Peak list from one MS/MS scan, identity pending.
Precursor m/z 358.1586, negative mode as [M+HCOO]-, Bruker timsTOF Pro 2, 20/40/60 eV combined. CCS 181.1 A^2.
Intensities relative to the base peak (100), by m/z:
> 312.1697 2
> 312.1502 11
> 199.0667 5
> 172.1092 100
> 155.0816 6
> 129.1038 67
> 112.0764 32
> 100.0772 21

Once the [M+HCOO]- adduct is accounted for, M = 358.1586 - 44.9982 = 313.1604 Da.
Neutral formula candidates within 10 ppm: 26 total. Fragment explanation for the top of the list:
C15H21F2N3O2 +0.7 ppm, 100%
C8H21F2N9S -1.5 ppm, 100%
C12H22F3N3O3 -3.0 ppm, 100%
C11H28N3O3PS +4.8 ppm, 100%
Explained-intensity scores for C15H21F2N3O2 and C8H21F2N9S are indistinguishable; the molecular formula is C15H21F2N3O2 (+0.7 ppm, RDBE 6).
Top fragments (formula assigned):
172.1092 C7H14N3O2-, loss of C9H8F2O2
155.0816 C7H11N2O2-, loss of C9H11F2NO2
129.1038 C6H13N2O-, loss of C10H9F2NO3
112.0764 C6H10NO-, loss of C10H12F2N2O3
100.0772 C5H10NO-, loss of C11H12F2N2O3
Output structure CC(C)NC(=O)CCNC(=O)NCCc1cccc(F)c1F, formula C15H21F2N3O2.
